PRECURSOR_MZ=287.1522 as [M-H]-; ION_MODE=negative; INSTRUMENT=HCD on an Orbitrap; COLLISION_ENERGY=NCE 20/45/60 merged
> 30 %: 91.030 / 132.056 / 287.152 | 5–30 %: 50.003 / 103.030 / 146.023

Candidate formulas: C10H23F3N4S (-0.3 ppm), C12H21FN4O3 (-1.0 ppm), C13H25N2O3P (-2.8 ppm), C15H20N4O2 (+3.0 ppm); 9 CHNOPSFCl formulas within 5 ppm. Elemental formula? C15H20N4O2. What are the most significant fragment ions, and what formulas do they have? 132.056 C7H6N3-, 103.030 C6H3N2-, 50.003 C3N-. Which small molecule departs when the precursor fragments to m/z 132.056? C8H13NO2. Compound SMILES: Cc1nnc2ccc(C(=O)NC3CCOC(C)(C)C3)cn12.
